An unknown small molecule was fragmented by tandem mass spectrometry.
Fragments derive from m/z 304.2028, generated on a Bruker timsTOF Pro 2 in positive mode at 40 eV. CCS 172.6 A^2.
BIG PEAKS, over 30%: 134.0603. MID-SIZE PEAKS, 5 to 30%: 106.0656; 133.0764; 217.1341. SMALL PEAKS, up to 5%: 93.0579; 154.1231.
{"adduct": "[M+H]+", "fragments": "217.1341 C13H17N2O+; 154.1231 C9H16NO+; 134.0603 C8H8NO+; 133.0764 C8H9N2+; 106.0656 C7H8N+", "formula": "C17H25N3O2", "groups": "amide; alcohol; tertiary amine; pyridine; pyrrolidine", "smiles": "O=C(CCc1ccccn1)NC1CCCC1N1CCC(O)C1"}
